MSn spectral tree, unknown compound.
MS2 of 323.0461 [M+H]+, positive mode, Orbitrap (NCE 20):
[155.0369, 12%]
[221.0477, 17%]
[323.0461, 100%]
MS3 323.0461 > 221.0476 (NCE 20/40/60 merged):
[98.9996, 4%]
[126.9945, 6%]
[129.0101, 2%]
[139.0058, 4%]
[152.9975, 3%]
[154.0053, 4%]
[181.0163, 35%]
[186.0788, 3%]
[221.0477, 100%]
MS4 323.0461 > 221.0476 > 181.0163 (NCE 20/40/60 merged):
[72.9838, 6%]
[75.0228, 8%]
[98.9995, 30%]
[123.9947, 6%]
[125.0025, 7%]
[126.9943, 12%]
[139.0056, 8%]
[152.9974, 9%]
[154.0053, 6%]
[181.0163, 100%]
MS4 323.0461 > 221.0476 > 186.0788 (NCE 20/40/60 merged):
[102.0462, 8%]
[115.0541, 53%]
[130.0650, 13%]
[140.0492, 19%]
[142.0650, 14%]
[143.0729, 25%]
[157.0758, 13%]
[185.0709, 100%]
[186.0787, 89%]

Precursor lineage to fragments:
C14H13Cl2N4O+ -(C3H3ClN2)-> C11H10ClN2O+ -(C3H4)-> C8H6ClN2O+
C14H13Cl2N4O+ -(C3H3ClN2)-> C11H10ClN2O+ -(Cl)-> C11H10N2O+
formula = C14H12Cl2N4O
smiles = Clc1ccc2oc(N3CC(Cn4cc(Cl)cn4)C3)nc2c1
name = 5-chloro-2-{3-[(4-chloro-1H-pyrazol-1-yl)methyl]azetidin-1-yl}-1,3-benzoxazole
